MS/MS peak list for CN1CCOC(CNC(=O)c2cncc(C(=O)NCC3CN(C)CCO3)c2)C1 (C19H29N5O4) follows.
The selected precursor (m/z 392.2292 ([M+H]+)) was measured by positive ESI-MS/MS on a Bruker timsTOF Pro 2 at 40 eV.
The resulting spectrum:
over 30% | 114.0919 [C6H12NO+], 112.0761 [C6H10NO+]
5 to 30% | 392.2312 [C19H30N5O4+], 88.0770 [C4H10NO+], 264.1356 [C13H18N3O3+], 262.1201 [C13H16N3O3+], 145.0403 [C8H5N2O+], 134.0249 [C7H4NO2+], 86.0979 [C5H12N+], 70.0656 [C4H8N+]
up to 5% | 84.0817 [C5H10N+], 147.0552 [C8H7N2O+], 129.1014 [C6H13N2O+], 374.2242, 97.0533, 262.1299, 275.1504 [C14H19N4O2+], 71.0740 [C4H9N+], 100.0764 [C5H10NO+], 77.0398
Ion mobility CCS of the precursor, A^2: 211.0
